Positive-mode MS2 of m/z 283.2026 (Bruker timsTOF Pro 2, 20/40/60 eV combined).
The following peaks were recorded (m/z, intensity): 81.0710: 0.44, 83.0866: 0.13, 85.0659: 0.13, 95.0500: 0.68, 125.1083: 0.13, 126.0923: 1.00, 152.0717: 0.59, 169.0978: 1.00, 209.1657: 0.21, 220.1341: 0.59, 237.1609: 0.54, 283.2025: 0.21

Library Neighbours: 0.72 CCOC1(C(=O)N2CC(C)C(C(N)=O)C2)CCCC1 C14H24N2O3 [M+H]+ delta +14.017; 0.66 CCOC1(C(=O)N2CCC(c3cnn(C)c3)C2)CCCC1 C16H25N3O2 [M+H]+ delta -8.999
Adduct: [M+H]+
Formula: C15H26N2O3
Precursor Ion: C15H27N2O3+
Fragments: 220.1341 C13H18NO2+; 169.0978 C8H13N2O2+; 152.0717 C8H10NO2+; 126.0923 C7H12NO+; 95.0500 C6H7O+
Smiles: CCOC1(C(=O)NC2CCCC(C(N)=O)C2)CCCC1
